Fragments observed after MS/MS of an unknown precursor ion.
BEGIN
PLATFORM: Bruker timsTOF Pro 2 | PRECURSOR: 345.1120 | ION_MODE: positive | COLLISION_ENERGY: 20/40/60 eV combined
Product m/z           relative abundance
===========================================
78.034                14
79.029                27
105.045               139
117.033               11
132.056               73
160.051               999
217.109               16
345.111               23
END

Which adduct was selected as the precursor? [M+H]+. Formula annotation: C17H17ClN4O2. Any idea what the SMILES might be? Cc1nn2cccnc2c1C(=O)NCC(C)Oc1ccc(Cl)cc1.
